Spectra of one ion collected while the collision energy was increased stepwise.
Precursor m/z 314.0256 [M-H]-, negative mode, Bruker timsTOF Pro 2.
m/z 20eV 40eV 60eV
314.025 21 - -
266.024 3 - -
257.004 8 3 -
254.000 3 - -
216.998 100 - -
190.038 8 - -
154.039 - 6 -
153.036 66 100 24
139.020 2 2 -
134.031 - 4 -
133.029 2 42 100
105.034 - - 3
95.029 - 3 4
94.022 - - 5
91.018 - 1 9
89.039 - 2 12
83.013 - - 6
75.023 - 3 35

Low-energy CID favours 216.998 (C8H6FO4S-), whereas high-energy CID favours 133.029 (C8H5O2-).
{"formula": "C11H10FN3O5S", "smiles": "COC(=O)c1ccc(S(=O)(=O)Nc2noc(C)n2)c(F)c1"}
